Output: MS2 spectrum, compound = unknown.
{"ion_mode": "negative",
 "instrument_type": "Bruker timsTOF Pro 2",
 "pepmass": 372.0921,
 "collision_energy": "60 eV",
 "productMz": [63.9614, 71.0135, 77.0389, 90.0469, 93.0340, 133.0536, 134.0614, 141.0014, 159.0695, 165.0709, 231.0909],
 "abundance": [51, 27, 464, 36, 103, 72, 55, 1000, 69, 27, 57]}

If [M-H]- is correct, the neutral compound is 372.0921 + 1.0073 = 373.0994 Da.
Elemental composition C19H19NO5S (+2.6 ppm, RDBE 11), picked from 118 formulas within 10 ppm.
MS2 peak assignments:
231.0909 C13H13NO3-, loss of C6H5O2S
159.0695 C10H9NO-, loss of C9H9O4S
141.0014 C6H5O2S-, loss of C13H13NO3
133.0536 C8H7NO-, loss of C11H11O4S
77.0389 C6H5-, loss of C13H13NO5S
Observed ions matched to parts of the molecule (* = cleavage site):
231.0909 *Cc1cccc(C(=O)NC2CC(C(=O)O)C2)c1
141.0014 *S(=O)(=O)c1ccccc1
133.0536 *Cc1cccc(C(=O)N*)c1
77.0389 *c1ccccc1
Annotated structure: (1s,3s)-3-{3-[(benzenesulfonyl)methyl]benzamido}cyclobutane-1-carboxylic acid (C19H19NO5S), O=C(NC1CC(C(=O)O)C1)c1cccc(CS(=O)(=O)c2ccccc2)c1
